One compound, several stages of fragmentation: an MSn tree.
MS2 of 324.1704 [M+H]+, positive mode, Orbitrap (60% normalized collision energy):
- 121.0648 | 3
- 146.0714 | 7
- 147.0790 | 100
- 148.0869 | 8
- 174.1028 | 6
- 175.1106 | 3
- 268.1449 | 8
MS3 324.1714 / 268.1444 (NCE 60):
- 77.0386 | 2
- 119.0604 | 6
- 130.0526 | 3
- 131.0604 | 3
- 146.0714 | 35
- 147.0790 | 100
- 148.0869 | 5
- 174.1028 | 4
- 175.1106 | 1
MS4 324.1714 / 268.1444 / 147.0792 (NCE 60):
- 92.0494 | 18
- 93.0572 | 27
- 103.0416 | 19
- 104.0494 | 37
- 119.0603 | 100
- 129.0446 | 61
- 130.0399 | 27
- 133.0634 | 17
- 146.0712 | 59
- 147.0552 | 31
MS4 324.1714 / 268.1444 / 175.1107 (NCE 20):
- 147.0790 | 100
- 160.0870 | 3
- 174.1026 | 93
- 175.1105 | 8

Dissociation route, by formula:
C19H22N3O2+, minus C3H4O gives C16H18N3O+, minus C8H9O gives C8H9N3+
Based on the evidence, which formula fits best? C19H21N3O2. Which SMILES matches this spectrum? CCC(=O)N=c1n(C)c2ccccc2n1CCOc1ccccc1.
